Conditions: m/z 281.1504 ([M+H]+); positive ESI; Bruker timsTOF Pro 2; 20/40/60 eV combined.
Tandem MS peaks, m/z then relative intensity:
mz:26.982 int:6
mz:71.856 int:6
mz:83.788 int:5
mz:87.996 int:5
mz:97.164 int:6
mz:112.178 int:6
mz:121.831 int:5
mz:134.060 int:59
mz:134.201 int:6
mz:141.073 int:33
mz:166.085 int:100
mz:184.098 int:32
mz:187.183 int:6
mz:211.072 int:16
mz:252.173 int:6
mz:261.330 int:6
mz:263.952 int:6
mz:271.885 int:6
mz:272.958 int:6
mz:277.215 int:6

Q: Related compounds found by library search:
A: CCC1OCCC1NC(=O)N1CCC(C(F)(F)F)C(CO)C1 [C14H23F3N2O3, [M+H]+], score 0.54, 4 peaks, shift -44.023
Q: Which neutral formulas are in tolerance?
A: C14H26ClFS (+1.2 ppm), C14H20N2O4 (+2.9 ppm), C12H25FN2S2 (-4.3 ppm), C11H24N2O4S (-9.1 ppm); 19 CHNOPSFCl formulas within 10 ppm
Q: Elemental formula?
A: C14H20N2O4
Q: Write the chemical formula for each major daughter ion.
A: 134.060 C8H8NO+
Q: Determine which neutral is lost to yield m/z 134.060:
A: C6H13NO3
Q: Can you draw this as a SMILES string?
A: CCC(CC)c1cc(C(=O)N(CC(=O)O)C2CC2)on1
Q: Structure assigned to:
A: 2-{N-cyclopropyl-1-[3-(pentan-3-yl)-1,2-oxazol-5-yl]formamido}acetic acid
